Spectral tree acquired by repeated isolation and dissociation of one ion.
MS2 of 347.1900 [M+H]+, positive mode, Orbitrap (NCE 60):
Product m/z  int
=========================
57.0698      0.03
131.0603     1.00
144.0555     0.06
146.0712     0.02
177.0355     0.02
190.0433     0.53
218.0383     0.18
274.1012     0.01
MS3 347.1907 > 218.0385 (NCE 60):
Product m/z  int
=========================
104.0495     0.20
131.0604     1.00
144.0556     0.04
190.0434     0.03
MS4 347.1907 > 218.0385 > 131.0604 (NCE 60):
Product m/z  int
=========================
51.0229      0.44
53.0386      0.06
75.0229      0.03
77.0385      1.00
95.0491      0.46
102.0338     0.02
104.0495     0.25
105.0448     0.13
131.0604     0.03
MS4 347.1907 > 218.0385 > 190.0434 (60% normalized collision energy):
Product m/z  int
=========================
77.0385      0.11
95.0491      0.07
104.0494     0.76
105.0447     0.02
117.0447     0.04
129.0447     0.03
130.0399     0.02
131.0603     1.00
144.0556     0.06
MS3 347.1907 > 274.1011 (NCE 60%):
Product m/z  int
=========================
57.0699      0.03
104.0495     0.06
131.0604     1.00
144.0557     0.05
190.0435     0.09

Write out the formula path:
C18H27N4OS+ -(C8H19N)-> C10H8N3OS+ -(C2HNOS)-> C8H7N2+
C18H27N4OS+ -(C8H19N)-> C10H8N3OS+ -(CO)-> C9H8N3S+
C18H27N4OS+ -(C4H11N)-> C14H16N3OS+
FORMULA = C18H26N4OS
SMILES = CCCCNc1nc(SCC(=O)NC(C)CC)nc2ccccc12
